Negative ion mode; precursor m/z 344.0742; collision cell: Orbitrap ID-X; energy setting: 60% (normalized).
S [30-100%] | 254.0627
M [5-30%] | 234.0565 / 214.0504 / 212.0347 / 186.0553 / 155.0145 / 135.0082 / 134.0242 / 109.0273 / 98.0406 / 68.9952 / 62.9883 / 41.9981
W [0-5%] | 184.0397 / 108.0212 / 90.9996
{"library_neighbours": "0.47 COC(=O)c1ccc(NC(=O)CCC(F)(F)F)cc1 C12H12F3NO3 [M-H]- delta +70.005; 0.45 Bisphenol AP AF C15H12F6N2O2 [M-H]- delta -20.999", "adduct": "[M-H]-", "formula": "C15H14F3NO5", "fragments": "214.0504 C12H8NO3-; 212.0347 C12H6NO3-; 186.0553 C11H8NO2-; 135.0082 C7H3O3-; 134.0242 C7H4NO2-; 109.0273 C4H4F3-; 68.9952 CF3-; 41.9981 CNO-", "smiles": "O=C(c1ccc2c(c1)OCCO2)N1CCC(C(=O)O)(C(F)(F)F)C1"}
